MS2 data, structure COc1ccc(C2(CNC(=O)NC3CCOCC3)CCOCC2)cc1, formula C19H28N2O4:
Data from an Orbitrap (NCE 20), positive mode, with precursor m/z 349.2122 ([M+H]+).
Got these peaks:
[102.0912, 999][C5H12NO+] [205.1226, 221][C13H17O2+] [187.1119, 106][C13H15O+] [349.2129, 82][C19H29N2O4+] [159.0805, 74][C11H11O+] [248.1285, 62][C14H18NO3+]
[222.1492, 47][C13H20NO2+] [145.0972, 35][C6H13N2O2+]
